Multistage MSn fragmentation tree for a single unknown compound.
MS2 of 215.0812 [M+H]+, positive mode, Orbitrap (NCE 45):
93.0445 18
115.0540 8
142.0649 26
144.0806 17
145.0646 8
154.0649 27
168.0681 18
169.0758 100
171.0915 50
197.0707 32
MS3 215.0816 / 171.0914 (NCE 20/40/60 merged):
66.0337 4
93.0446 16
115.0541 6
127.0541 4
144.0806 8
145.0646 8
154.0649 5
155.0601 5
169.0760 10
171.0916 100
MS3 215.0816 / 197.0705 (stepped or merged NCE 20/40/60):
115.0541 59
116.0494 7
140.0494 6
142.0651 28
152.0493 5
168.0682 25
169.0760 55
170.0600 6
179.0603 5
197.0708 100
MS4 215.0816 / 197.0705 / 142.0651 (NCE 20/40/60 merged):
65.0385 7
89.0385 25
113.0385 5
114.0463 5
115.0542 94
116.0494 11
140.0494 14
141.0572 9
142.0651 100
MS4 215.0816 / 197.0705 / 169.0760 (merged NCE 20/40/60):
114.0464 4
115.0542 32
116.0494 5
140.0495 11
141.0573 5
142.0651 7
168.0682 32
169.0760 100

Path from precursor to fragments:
C12H11N2O2+, minus CO2 gives C11H11N2+
C12H11N2O2+, minus H2O gives C12H9N2O+, minus C2HNO gives C10H8N+
C12H11N2O2+, minus H2O gives C12H9N2O+, minus CO gives C11H9N2+
Q: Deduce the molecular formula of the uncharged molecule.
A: C12H10N2O2
Q: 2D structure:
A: Nc1c(C(=O)O)ccnc1-c1ccccc1
